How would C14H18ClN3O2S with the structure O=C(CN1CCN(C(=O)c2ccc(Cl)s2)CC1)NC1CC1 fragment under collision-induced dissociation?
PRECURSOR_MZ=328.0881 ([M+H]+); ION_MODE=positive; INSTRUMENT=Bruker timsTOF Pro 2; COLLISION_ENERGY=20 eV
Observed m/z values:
99.0921 72
144.9511 7
166.1343 2
187.9937 6
243.0360 100
328.0885 56
Ion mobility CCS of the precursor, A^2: 182.3
